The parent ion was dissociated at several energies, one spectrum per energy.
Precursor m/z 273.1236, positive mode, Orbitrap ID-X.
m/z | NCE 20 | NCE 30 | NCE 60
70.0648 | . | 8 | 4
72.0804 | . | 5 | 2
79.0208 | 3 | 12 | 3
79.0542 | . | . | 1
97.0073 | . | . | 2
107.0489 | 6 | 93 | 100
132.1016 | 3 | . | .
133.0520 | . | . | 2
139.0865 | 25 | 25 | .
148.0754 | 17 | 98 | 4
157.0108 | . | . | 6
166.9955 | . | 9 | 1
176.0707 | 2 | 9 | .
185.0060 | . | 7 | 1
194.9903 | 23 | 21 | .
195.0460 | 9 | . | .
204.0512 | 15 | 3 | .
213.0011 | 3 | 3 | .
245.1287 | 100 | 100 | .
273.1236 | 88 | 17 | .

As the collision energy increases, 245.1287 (C14H17N2O2+) gives way to 107.0489 (C7H7O+) as the dominant ion.
What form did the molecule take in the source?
[M+H]+
Elemental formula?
C15H16N2O3
Structural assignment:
CN1C(=O)C2CCCN2C(=O)C1=Cc1ccc(O)cc1
Compound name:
(3Z,8aS)-3-[(4-hydroxyphenyl)methylidene]-2-methyl-6,7,8,8a-tetrahydropyrrolo[1,2-a]pyrazine-1,4-dione
